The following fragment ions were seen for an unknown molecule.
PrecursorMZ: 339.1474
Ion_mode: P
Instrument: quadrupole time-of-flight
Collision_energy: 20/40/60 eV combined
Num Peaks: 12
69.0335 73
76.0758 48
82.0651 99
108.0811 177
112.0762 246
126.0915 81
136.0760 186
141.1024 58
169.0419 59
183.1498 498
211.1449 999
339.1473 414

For [M+H]+ the neutral molecule weighs 339.1474 - 1.0073 = 338.1401.
Elemental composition C17H23ClN2O3 (+1.2 ppm, RDBE 7), picked from 52 formulas within 10 ppm.
Here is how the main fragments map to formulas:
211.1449 C11H19N2O2+, loss of C6H5ClO
183.1498 C10H19N2O+, loss of C7H5ClO2
136.0760 C8H10NO+, loss of C9H14ClNO2
126.0915 C7H12NO+, loss of C10H12ClNO2
112.0762 C6H10NO+, loss of C11H14ClNO2
108.0811 C7H10N+, loss of C10H14ClNO3
82.0651 C5H8N+, loss of C12H16ClNO3
Possible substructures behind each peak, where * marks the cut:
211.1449 *C(C)(C)C(=O)N1CC2OCCN(C)C2C1
126.0915 *CC1OCCN(C)C1C*
Result: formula C17H23ClN2O3, SMILES CN1CCOC2CN(C(=O)C(C)(C)Oc3ccc(Cl)cc3)CC21
